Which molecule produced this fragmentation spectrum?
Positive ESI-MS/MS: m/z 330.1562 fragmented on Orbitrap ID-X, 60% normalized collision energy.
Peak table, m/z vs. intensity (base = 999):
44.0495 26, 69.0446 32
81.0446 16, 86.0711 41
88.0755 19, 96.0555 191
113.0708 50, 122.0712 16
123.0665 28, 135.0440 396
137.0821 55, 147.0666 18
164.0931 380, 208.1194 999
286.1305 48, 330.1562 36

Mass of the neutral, [M+H]+ basis: 330.1562 - 1.0073 = 329.1489 Da
For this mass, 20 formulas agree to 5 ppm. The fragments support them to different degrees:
C16H19N5O3 +0.4 ppm, 100%
C11H20ClN9O +3.0 ppm, 100%
C13H20FN5O4 -3.1 ppm, 100%
C10H20N9O2P +3.5 ppm, 100%
Parsimony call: C16H19N5O3 (+0.4 ppm, RDBE 10) beats C11H20ClN9O, which covers the fragments equally but needs more heteroatom kinds.
Fragment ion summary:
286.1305 C14H16N5O2+, loss of C2H4O
208.1194 C9H14N5O+, loss of C7H6O2
164.0931 C7H10N5+, loss of C9H10O3
135.0440 C8H7O2+, loss of C8H13N5O; methylenedioxybenzyl or methoxybenzoyl
Rough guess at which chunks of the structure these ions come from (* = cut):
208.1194 *Cc1c(N)nc(N2CCOCC2)nc1N
135.0440 *Cc1ccc2c(c1)OCO2
It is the C16H19N5O3 compound drawn as Nc1nc(N2CCOCC2)nc(N)c1Cc1ccc2c(c1)OCO2.
